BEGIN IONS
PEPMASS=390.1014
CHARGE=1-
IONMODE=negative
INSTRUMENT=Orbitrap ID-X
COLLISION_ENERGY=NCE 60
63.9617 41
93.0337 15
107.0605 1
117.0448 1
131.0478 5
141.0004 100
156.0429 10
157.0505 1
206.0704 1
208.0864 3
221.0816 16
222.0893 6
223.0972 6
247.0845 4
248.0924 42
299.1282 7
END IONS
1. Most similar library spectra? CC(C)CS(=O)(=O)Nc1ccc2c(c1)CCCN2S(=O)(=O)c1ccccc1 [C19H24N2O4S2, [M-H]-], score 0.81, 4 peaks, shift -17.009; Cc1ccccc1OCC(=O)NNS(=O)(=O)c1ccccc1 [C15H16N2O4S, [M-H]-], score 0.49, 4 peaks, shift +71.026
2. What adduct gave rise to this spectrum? [M-H]-
3. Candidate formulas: C15H17F4N5OS (-0.8 ppm), C16H23Cl2F4NO (-1.5 ppm), C20H17N5O2S (-4.1 ppm), C15H14F5N5O2 (+4.9 ppm); 71 CHNOPSFCl formulas within 5 ppm
4. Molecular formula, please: C20H17N5O2S
5. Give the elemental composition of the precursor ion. C20H16N5O2S-
6. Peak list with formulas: 248.0924 C14H10N5-, 156.0429 C8H4N4-, 63.9617 O2S-
7. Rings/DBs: 15
8. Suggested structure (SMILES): Nc1ccc(Nc2nc3ccccc3nc2NS(=O)(=O)c2ccccc2)cc1
